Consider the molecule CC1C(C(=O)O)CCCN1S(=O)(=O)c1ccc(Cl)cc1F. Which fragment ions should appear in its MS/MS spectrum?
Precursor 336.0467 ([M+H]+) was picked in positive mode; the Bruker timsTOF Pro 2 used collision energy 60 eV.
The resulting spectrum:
192.9529 : 7 C6H3ClFO2S+
176.9572 : 3 C6H3ClFOS+
156.9966 : 24
144.9855 : 60
128.9905 : 100 C6H3ClF+
128.0708 : 7 C6H10NO2+
116.9905 : 44
108.9845 : 32 C6H2Cl+
96.0815 : 5 C6H10N+
94.0210 : 2 C6H3F+
93.0141 : 5 C6H2F+
82.0661 : 7 C5H8N+
81.0705 : 3 C6H9+
79.0547 : 3 C6H7+
74.0155 : 5 C6H2+
70.0659 : 3 C4H8N+
CCS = 164.6
